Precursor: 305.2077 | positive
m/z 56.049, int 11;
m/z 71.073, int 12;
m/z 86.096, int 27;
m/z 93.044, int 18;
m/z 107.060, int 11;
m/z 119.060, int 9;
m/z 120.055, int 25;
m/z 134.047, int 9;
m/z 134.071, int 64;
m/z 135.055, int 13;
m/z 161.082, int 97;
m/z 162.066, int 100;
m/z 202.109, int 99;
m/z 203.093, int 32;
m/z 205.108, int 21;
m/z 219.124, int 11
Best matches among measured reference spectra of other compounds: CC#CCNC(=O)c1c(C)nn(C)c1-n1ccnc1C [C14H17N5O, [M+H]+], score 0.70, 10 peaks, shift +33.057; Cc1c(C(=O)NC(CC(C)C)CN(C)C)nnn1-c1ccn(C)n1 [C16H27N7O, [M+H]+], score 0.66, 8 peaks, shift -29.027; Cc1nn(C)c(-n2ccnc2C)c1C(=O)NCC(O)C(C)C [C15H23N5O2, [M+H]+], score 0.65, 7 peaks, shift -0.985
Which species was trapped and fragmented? [M+H]+
MONOISOTOPIC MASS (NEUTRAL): 304.2012
Which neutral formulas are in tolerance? C20H26F2 (+0.5 ppm), C10H24F4N6 (+1.9 ppm), C14H28N2O5 (+2.0 ppm), C15H24N6O (-2.4 ppm); 7 CHNOPSFCl formulas within 5 ppm
Which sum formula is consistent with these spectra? C15H24N6O
What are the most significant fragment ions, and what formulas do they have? 205.108 C10H13N4O+; 203.093 C10H11N4O+; 202.109 C10H12N5+; 162.066 C8H8N3O+; 161.082 C8H9N4+; 134.071 C7H8N3+; 120.055 C6H6N3+; 86.096 C5H12N+
Substructures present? amide; tertiary amine; imidazole; pyrazole
Write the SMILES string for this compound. Cc1nn(C)c(-n2ccnc2C)c1C(=O)NC(C)CN(C)C
Name: N-[(2S)-1-(dimethylamino)propan-2-yl]-1,3-dimethyl-5-(2-methyl-1H-imidazol-1-yl)-1H-pyrazole-4-carboxamide
MS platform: Orbitrap ID-X
Energy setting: NCE 60%
